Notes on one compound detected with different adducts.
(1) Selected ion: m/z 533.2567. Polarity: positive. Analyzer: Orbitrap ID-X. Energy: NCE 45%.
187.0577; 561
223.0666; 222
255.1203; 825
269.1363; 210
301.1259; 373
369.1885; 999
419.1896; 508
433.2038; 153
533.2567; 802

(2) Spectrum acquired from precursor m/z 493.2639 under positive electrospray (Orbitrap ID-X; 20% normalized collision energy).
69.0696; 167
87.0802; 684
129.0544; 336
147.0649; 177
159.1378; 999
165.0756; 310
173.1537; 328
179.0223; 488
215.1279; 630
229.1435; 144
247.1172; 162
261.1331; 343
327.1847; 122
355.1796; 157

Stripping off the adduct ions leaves 510.2675 from 533.2567 as [M+Na]+, 510.2672 from 493.2639 as [M+H-H2O]+.
1. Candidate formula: C23H42O12
2. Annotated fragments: from the [M+H-H2O]+ precursor, 261.1331 C12H21O6+; 215.1279 C11H19O4+; 159.1378 C9H19O2+; 129.0544 C6H9O3+; 87.0802 C5H11O+
3. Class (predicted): Organic acids and derivatives > Peptidomimetics > Depsipeptides
4. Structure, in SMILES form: CCC(C)C(O)C(=O)OC(C(=O)OC(C(=O)OCC(O)C(O)C(O)C(O)CO)C(C)CC)C(C)C
